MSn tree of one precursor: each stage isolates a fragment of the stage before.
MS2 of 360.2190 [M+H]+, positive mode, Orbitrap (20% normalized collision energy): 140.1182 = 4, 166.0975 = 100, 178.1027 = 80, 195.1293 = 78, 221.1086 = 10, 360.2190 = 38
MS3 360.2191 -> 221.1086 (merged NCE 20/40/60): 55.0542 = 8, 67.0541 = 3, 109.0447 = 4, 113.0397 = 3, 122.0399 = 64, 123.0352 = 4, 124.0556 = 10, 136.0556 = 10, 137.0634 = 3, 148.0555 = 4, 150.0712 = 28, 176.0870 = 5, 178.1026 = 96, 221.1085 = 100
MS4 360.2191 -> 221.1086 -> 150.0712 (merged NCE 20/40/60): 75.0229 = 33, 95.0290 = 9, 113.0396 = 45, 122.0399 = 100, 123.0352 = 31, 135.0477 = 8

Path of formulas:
C19H27FN5O+ -(C7H13N3)-> C12H14FN2O+ -(C3H5NO)-> C9H9FN+
{"formula": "C19H26FN5O", "smiles": "CCn1nc(C)c(NC(=O)NC2CCCN(c3ccccc3F)C2)c1C"}
